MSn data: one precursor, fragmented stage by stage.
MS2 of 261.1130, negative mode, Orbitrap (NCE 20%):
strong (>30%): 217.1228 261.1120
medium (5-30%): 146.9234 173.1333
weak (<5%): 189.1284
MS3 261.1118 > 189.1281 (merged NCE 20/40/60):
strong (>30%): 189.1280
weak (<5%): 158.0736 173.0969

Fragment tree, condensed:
C15H17O4- -(C2O3)-> C13H17O-
Adduct: [M-H]-
Formula: C15H18O4
Smiles: C=C1C(=O)OCC2C(C(=O)O)=CC3CC(C)(C)CC132
Name: pentalenolactone E
